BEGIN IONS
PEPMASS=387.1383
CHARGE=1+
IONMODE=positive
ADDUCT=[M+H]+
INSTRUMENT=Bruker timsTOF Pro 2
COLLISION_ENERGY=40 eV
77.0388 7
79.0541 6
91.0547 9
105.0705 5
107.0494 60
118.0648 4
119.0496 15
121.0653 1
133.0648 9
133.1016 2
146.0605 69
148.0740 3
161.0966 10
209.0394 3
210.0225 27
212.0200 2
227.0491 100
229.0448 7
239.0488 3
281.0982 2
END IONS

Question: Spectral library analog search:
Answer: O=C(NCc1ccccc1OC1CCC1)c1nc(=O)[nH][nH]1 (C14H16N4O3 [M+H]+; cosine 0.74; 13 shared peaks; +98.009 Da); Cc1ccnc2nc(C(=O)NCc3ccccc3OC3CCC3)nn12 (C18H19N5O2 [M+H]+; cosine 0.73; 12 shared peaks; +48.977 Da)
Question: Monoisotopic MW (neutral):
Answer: 386.1300
Question: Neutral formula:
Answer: C20H22N2O4S
Question: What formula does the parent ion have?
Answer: C20H23N2O4S+
Question: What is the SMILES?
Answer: c1ccc(OCC2CC2)c(CNS(=O)(=O)c2ccc3c(c2)C(=O)NCC3)c1
